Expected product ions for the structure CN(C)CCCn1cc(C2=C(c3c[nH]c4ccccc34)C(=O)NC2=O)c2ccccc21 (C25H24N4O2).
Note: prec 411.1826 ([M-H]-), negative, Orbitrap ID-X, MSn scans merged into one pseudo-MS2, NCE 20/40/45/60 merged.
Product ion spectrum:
41.9983 [10] "CNO-"; 65.9983 [6] "C3NO-"; 116.0505 [28] "C8H6N-"; 165.0457 [7] "C11H5N2-"; 209.0351 [4] "C12H5N2O2-"; 254.0842 [7] "C18H10N2-"; 255.0920 [3] "C18H11N2-"; 279.0793 [4]; 280.0871 [12] "C19H10N3-"; 324.0766 [38] "C20H10N3O2-";
325.0843 [61] "C20H11N3O2-"; 338.0922 [3] "C21H12N3O2-"; 411.1810 [100] "C25H23N4O2-"
